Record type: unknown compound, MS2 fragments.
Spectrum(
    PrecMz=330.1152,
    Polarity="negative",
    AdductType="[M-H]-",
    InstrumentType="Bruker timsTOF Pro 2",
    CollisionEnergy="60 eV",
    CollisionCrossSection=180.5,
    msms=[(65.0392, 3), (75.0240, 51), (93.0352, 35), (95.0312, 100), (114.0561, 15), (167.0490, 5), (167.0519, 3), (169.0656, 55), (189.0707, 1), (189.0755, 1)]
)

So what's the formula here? C18H18FNO4. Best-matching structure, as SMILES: O=C(O)C1CCN(C(=O)CCc2ccc(-c3ccccc3F)o2)C1.
